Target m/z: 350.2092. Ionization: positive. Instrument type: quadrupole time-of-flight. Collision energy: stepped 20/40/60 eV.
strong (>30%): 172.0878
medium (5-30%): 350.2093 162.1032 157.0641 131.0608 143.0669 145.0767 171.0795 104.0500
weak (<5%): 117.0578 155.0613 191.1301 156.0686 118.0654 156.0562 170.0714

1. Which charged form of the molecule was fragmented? [M+H]+
2. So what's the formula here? C19H23N7
3. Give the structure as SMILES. Cn1cc(CNCC2CCCN2c2cccnn2)c(-c2ccncc2)n1
